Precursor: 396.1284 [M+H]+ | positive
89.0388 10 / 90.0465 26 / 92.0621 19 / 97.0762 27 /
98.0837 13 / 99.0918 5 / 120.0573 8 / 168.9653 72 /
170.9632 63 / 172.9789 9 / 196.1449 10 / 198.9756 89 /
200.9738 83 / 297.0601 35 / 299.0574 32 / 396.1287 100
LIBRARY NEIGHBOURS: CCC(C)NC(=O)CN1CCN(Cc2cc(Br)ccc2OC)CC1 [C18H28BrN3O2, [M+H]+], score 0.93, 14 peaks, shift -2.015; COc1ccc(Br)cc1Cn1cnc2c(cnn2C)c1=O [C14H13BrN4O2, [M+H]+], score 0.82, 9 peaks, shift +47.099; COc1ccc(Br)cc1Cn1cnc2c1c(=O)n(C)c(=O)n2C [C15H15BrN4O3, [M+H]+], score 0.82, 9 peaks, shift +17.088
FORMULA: C18H26BrN3O2
SMILES: C(c1cc(Br)ccc1OC)N1CCN(CC(=O)N2CCCC2)CC1
INSTRUMENT: Bruker timsTOF Pro 2
COLLISION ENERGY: 20/40/60 eV combined
CCS: 186.0
